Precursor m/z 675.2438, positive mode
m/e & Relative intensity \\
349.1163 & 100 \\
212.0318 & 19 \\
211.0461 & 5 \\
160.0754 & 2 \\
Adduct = [2M+Na]+
Formula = C18H18N2O4
Fragments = 349.1163 C18H18N2NaO4+
Groups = carboxylic acid, amide, benzene ring
Smiles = O=C(NC1C2CCC(C2)C1C(=O)O)c1coc(-c2ccccc2)n1
Instrument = Bruker timsTOF Pro 2
Collision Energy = 60 eV
Ccs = 266.5
